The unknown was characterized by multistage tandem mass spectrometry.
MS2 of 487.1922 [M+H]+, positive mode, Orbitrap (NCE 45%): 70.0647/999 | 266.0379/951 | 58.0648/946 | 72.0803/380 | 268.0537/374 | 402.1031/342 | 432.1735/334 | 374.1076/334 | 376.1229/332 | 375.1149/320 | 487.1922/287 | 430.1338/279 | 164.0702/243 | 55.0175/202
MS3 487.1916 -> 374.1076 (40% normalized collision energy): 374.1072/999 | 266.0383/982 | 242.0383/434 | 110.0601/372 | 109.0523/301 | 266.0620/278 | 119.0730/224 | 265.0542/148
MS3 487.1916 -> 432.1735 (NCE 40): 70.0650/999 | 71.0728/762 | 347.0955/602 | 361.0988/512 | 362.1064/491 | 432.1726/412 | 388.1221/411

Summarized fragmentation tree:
C26H27N6O2S+ -(C6H11NO)-> C20H16N5OS+
{"formula": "C26H26N6O2S", "name": "Olmutinib", "smiles": "c1(N2CCN(C)CC2)ccc(Nc2nc(Oc3cccc(NC(=O)C=C)c3)c3sccc3n2)cc1"}
